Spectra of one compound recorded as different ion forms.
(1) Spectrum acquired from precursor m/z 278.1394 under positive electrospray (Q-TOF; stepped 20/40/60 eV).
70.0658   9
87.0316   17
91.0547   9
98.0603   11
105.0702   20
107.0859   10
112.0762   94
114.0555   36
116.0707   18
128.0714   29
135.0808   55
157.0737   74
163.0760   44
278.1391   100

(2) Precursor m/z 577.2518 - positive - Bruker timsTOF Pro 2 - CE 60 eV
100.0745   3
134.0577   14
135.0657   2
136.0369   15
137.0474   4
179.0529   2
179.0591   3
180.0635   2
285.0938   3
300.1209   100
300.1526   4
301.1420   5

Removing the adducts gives 277.1321 from 278.1394 as [M+H]+, 277.1313 from 577.2518 as [2M+Na]+.
Give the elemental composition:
C15H19NO4
Exercise: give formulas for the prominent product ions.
from the [M+H]+ precursor, 163.0760 C10H11O2+, 157.0737 C7H11NO3+, 135.0808 C9H11O+, 114.0555 C5H8NO2+, 112.0762 C6H10NO+
Propose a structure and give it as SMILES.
Cc1cccc(C)c1OCC(=O)N1CCC(C(=O)O)C1
